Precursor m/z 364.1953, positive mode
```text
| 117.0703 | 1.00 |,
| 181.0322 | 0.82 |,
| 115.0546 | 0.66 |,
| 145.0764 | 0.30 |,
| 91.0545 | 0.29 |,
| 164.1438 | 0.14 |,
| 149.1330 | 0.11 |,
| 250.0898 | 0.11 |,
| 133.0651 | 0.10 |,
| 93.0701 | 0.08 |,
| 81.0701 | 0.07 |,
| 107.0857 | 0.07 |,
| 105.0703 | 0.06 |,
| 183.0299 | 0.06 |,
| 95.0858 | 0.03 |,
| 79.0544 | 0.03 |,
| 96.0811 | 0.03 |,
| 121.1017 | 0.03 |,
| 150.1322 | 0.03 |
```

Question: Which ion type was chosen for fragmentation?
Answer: [M+H]+
Question: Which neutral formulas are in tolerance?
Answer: C14H28F3NO6 (+3.2 ppm), C20H29NO3S (+3.3 ppm), C18H26FN5S (-3.5 ppm); 38 CHNOPSFCl formulas within 10 ppm
Question: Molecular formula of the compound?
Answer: C20H29NO3S
Question: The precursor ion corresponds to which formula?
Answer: C20H30NO3S+
Question: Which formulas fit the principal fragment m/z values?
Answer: 181.0322 C9H9O2S+, 117.0703 C9H9+, 115.0546 C9H7+
Question: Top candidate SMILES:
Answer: CC1CCC(O)C(C2CCCN2S(=O)(=O)c2ccc(C3CC3)cc2)C1
Question: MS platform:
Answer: Bruker timsTOF Pro 2
Question: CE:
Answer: 40 eV
Question: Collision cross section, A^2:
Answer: 186.2
